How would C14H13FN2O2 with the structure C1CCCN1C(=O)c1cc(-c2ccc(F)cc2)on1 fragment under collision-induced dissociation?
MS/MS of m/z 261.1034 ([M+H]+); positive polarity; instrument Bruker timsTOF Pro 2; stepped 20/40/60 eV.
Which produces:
70.065 : 38, 95.029 : 207, 98.060 : 999, 107.029 : 145, 123.024 : 317, 134.040 : 197, 190.030 : 185, 261.104 : 907.
